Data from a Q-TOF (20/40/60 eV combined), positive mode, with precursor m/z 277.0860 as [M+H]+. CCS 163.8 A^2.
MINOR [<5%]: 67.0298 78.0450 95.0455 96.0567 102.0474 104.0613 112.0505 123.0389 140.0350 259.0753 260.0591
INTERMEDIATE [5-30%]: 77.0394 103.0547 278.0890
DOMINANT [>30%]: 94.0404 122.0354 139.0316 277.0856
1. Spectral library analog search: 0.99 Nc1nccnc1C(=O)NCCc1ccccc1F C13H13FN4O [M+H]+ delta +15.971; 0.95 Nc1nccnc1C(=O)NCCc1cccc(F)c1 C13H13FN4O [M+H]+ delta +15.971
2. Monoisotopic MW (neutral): 276.0778
3. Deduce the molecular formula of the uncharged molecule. C13H13ClN4O
4. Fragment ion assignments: 139.0316 C8H8Cl+; 122.0354 C5H4N3O+; 94.0404 C4H4N3+
5. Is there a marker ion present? 77.0394 = phenyl
6. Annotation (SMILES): Nc1nccnc1C(=O)NCCc1ccc(Cl)cc1
